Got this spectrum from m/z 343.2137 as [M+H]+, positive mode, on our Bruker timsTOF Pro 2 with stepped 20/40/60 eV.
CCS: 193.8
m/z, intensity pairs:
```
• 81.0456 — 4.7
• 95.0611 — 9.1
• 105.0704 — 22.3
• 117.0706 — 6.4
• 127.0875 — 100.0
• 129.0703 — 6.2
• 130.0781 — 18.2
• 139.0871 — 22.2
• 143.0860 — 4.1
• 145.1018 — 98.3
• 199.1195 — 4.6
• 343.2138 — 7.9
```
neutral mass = 342.2056
precursor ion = C19H27N4O2+
fragments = 145.1018 C11H13+, 127.0875 C6H11N2O+, 105.0704 C8H9+
formula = C19H26N4O2
rdbe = 9
groups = methoxy, urea, benzene ring, pyrazole
smiles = COCCn1cc(CNC(=O)NC2c3cc(C)ccc3CC2C)cn1
name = 1-(2,6-dimethyl-2,3-dihydro-1H-inden-1-yl)-3-{[1-(2-methoxyethyl)-1H-pyrazol-4-yl]methyl}urea
